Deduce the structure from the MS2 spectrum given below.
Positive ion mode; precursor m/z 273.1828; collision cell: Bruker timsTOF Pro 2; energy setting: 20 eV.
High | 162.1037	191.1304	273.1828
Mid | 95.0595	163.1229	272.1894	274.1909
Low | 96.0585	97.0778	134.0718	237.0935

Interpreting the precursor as [M+H]+ gives M = 273.1828 - 1.0073, i.e. 272.1755 Da.
A 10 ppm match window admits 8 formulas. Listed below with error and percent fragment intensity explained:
C14H20N6 +2.1 ppm, 89%
C13H24N2O4 +7.0 ppm, 62%
C18H24O2 -7.7 ppm, 27%
Going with C14H20N6 here - most fragments fit it, +2.1 ppm off, RDBE 8.
The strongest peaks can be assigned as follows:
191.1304 C10H15N4+, loss of C4H6N2
163.1229 C10H15N2+, loss of C4H6N4
162.1037 C9H12N3+, loss of C5H9N3
97.0778 C5H9N2+, loss of C9H12N4
95.0595 C5H7N2+, loss of C9H14N4
Identified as [(1-methyl-1H-imidazol-2-yl)methyl]({[1-(pyridazin-3-yl)pyrrolidin-2-yl]methyl})amine (C14H20N6); SMILES: Cn1ccnc1CNCC1CCCN1c1cccnn1
